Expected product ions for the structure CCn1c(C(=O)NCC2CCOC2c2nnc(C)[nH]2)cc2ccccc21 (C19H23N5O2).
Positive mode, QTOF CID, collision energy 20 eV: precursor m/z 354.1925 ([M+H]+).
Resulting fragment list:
LARGE, 30-100%: m/z 354.1932 [C19H24N5O2+]	209.1040 [C9H13N4O2+]	172.0764 [C11H10NO+]	154.0982 [C7H12N3O+]
MEDIUM, 5-30%: m/z 166.0981 [C8H12N3O+]
SMALL, 0-5%: m/z 146.0966 [C10H12N+]	136.0877 [C7H10N3+]
